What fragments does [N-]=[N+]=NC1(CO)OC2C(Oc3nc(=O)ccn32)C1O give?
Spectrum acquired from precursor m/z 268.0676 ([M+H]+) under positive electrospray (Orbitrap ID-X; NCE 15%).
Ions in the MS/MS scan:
(183.040 100)  (84.044 53)  (113.034 52)  (137.035 50)  (155.045 35)  (210.051 24)  (165.030 23)  (192.040 17)  (140.034 16)  (268.068 16)  (112.039 13)  (70.029 10)  (174.030 9)  (149.035 7)  (96.008 4)  (121.040 4)  (98.024 2)
